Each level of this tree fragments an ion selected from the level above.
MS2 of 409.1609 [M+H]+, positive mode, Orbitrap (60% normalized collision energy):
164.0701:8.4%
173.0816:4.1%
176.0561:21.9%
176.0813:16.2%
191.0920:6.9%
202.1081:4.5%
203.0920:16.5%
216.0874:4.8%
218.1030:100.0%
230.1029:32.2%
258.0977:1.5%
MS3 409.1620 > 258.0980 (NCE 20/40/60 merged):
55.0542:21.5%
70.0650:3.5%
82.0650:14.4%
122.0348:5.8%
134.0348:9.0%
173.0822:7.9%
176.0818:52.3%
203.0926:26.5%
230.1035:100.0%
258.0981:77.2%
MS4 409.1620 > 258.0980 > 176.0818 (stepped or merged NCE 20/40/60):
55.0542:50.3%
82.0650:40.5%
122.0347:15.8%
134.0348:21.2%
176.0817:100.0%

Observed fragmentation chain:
C20H21N6O4+ -(C8H9NO2)-> C12H12N5O2+
Formula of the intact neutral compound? C20H20N6O4. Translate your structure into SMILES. COC(=O)c1ccc(NC(=O)Cn2cnc3nc(N4CCCC4)ncc3c2=O)cc1.
